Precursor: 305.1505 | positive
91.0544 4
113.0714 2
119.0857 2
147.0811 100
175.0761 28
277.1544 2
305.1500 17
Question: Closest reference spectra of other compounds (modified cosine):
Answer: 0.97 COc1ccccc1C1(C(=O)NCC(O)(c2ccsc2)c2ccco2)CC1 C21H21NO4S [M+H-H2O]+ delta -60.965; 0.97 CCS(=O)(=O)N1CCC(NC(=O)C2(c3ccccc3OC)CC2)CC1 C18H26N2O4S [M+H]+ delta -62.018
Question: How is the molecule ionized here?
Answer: [M+H]+
Question: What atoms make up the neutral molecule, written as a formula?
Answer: C16H20N2O4
Question: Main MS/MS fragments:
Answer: 175.0761 C11H11O2+, 147.0811 C10H11O+, 91.0544 C7H7+
Question: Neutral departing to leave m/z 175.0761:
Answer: C5H10N2O2
Question: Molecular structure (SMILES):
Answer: COc1cccc(C2(C(=O)N3CCC(O)(C(N)=O)C3)CC2)c1
Question: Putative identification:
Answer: 3-hydroxy-1-[1-(3-methoxyphenyl)cyclopropanecarbonyl]pyrrolidine-3-carboxamide
Question: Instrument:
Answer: Bruker timsTOF Pro 2
Question: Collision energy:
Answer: 20 eV
Question: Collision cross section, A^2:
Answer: 170.4
